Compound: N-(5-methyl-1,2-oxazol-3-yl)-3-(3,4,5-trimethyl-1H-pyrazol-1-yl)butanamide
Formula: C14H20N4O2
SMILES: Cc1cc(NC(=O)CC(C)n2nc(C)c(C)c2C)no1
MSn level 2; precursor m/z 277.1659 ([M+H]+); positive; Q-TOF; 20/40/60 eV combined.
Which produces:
{"mz": [69.0337,70.0654,80.0496,99.0554,111.0919,122.0602,125.0348,125.0711,137.1077,149.0711,167.0819,179.1182,277.1664], "intensity": [19,2,3,32,92,4,4,7,28,5,67,100,11], "ann": ["C4H5O+","C4H8N+","C5H6N+","C4H7N2O+","C6H11N2+","","C5H5N2O2+","C6H9N2O+","C8H13N2+","C8H9N2O+","C8H11N2O2+","C10H15N2O+","C14H21N4O2+"]}
Ion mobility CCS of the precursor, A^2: 166.4
